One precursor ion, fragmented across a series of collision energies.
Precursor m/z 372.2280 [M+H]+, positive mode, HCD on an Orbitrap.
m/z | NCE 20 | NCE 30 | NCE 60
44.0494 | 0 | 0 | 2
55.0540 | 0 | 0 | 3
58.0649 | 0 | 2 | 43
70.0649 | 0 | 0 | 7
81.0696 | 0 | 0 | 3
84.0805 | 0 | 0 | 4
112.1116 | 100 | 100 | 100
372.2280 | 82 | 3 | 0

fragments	112.1116 C7H14N+; 58.0649 C3H8N+
formula	C21H29N3O3
smiles	COc1cccc2cc(C(=O)N3CCN(CC4CCCCN4C)CC3)oc12
